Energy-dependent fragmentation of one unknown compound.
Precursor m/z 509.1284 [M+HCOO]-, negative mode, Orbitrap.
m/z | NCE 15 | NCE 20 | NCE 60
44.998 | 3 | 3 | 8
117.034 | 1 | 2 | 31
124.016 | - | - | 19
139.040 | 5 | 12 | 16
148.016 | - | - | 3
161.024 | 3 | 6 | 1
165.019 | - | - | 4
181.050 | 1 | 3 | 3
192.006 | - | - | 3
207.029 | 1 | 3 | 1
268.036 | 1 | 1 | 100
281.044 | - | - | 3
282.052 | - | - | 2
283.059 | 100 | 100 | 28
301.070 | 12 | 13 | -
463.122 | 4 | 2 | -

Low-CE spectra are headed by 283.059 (C16H11O5-); high-CE spectra are headed by 268.036 (C15H8O5-).
Q: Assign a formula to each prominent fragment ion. 301.070 C16H13O6-, 283.059 C16H11O5-, 268.036 C15H8O5-, 139.040 C7H7O3-, 124.016 C6H4O3-, 117.034 C8H5O-. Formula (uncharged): C22H24O11. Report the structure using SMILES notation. C1(O)(c2cc(=O)c3c(O)cc(OC)cc3o2)C=CC(OC2OC(CO)C(O)C(O)C2O)C=C1.
